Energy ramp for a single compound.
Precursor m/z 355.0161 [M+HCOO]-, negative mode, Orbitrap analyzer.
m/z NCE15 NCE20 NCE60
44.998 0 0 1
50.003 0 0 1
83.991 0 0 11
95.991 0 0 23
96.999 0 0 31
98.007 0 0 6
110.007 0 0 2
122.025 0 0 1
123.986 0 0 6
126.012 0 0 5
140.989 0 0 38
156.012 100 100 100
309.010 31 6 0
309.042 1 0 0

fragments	309.010 C13H10ClN2O3S-; 156.012 C6H6NO2S-; 96.999 C4H3NS-; 95.991 C4H2NS-
formula	C13H11ClN2O3S
smiles	COC(=O)c1sccc1NC(=O)Nc1ccc(Cl)cc1
